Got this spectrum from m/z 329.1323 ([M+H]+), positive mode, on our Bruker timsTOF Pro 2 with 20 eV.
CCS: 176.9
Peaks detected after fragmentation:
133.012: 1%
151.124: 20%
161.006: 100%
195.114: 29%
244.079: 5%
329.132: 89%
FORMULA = C18H20N2O2S
SMILES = O=C(c1cc2ccccc2s1)N1CCC(N2CCCC2=O)CC1
